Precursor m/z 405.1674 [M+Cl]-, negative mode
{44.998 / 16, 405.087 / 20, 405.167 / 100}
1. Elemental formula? C18H25F3N4O
2. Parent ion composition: C18H25ClF3N4O-
3. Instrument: Orbitrap ID-X
4. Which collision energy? stepped or merged NCE 15/20/60
